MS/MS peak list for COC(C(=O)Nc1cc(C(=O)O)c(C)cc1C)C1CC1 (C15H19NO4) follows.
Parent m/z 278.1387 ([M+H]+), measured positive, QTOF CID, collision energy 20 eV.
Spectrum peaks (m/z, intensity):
Intense (above 30% of base peak): 160.0755 [C10H10NO+], 192.0662 [C10H10NO3+], 204.0663 [C11H10NO3+], 228.1021 [C14H14NO2+], 246.1131 [C14H16NO3+] | Moderate (5-30%): 148.0757 [C9H10NO+], 164.0704 [C9H10NO2+], 174.0920 [C11H12NO+], 174.1277 [C12H16N+], 200.1071 [C13H14NO+], 202.1231 [C13H16NO+], 218.1173 [C13H16NO2+]
CCS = 166.8
